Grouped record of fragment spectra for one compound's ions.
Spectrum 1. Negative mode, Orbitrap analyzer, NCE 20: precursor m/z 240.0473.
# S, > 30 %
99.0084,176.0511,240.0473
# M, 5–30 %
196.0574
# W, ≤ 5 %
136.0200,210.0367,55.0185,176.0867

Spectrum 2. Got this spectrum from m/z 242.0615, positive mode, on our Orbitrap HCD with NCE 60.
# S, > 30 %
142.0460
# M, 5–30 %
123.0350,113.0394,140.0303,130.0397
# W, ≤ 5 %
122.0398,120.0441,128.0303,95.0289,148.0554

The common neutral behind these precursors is 241.0546 from 240.0473 as [M-H]-; 241.0542 from 242.0615 as [M+H]+.
Based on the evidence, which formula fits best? C11H9F2NO3
Which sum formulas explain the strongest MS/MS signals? from the [M-H]- precursor, 196.0574 C10H8F2NO-, 176.0511 C10H7FNO-, 99.0084 C4H3O3-
What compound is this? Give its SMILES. O=C(O)C1CC(=O)N(c2c(F)cccc2F)C1
